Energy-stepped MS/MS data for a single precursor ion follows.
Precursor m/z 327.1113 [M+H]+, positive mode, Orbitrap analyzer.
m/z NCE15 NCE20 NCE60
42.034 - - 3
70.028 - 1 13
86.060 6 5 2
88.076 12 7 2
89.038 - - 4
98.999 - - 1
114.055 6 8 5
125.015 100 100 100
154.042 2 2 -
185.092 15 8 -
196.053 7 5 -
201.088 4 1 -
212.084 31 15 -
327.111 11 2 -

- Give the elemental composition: C15H19ClN2O4
- Give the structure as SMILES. O=C(O)CCN(Cc1ccc(Cl)cc1)C(=O)N1CCOCC1
